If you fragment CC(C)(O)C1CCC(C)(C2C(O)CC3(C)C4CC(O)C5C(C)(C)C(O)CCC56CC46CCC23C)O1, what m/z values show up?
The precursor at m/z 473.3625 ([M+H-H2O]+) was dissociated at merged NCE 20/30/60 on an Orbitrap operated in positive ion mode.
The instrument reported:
```
{71.0489, 16} [C4H7O+]
{85.0645, 9} [C5H9O+]
{107.0853, 19} [C8H11+]
{109.1010, 9} [C8H13+]
{119.0853, 7} [C9H11+]
{123.1166, 11} [C9H15+]
{125.0959, 28} [C8H13O+]
{143.1065, 100} [C8H15O2+]
```
